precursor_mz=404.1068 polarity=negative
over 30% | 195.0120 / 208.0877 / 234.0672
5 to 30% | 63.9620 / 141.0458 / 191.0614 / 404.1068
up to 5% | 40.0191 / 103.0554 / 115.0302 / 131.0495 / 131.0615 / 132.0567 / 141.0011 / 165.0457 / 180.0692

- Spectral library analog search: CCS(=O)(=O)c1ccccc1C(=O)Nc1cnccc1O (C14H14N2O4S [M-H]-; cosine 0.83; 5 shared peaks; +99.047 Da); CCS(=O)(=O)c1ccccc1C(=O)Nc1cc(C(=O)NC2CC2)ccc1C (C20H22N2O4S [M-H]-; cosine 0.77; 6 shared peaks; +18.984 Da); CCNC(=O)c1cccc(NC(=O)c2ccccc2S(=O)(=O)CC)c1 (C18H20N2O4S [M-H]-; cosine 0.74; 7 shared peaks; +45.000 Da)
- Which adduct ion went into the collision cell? [M-H]-
- Formula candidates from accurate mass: C17H20ClN7OS (+0.5 ppm), C22H19N3O3S (-1.6 ppm), C22H16F5NO (-2.8 ppm), C19H20FN3O4S (-4.4 ppm); 85 CHNOPSFCl formulas within 5 ppm
- Which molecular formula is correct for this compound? C22H19N3O3S
- For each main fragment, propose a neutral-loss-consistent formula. 234.0672 C14H8N3O-; 208.0877 C13H10N3-; 195.0120 C9H7O3S-; 191.0614 C13H7N2-; 63.9620 O2S-
- What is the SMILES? CCS(=O)(=O)c1ccccc1C(=O)Nc1ccccc1-c1nc2ccccc2[nH]1
- Instrument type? Orbitrap ID-X, MSn scans merged into one pseudo-MS2
- Which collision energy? stepped or merged NCE 20/30/40/60
